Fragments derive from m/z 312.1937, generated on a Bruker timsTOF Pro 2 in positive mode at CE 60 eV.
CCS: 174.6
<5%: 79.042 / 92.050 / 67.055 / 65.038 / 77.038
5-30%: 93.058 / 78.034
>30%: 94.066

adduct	[M+H]+
precursor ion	C16H22N7+
formula	C16H21N7
groups	tertiary amine; aniline nitrogen; piperazine
smiles	Cc1nc2cncc(N3CCN(Cc4ccn(C)c4)CC3)n2n1
